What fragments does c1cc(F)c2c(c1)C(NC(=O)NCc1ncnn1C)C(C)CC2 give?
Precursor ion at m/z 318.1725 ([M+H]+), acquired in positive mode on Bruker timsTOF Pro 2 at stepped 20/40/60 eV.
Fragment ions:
large (>30%): 84.0559 [C3H6N3+]	96.0562 [C4H6N3+]	113.0829 [C4H9N4+]	163.0926 [C11H12F+]. medium (5-30%): 109.0453 [C7H6F+]	123.0611 [C8H8F+]	135.0611 [C9H8F+]	156.0885 [C5H10N5O+].
CCS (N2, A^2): 176.2
